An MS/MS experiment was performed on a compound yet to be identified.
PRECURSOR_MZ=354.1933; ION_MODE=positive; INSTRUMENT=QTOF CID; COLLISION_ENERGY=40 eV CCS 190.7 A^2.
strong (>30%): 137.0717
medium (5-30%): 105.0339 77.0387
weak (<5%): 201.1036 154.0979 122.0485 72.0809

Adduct [M+H]+ -> M = 354.1933 - 1.0073 = 353.1860 Da
Accurate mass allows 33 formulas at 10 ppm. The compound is C19H23N5O2 (+2.4 ppm, 11 rings plus double bonds).
With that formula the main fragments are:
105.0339 C7H5O+, loss of C12H19N5O; benzoyl
77.0387 C6H5+, loss of C13H19N5O2; phenyl
The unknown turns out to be N-(2-{5-[5-(propan-2-yl)-1H-pyrazol-3-yl]-1,2,4-oxadiazol-3-yl}butan-2-yl)benzamide; its formula is C19H23N5O2 and its SMILES is CCC(C)(NC(=O)c1ccccc1)c1noc(-c2cc(C(C)C)[nH]n2)n1.
